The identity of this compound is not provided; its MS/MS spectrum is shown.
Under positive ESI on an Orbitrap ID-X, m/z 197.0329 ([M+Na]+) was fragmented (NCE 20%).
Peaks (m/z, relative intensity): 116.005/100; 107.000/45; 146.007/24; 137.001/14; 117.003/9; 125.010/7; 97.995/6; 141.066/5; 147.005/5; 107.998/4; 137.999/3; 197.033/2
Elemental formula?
C9H6N2O2
Substructures:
carboxylic acid, pyridine
Compound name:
1,8-Naphthyridine-2-carboxylic acid
Which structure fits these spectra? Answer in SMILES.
c1cc(C(=O)O)nc2ncccc12
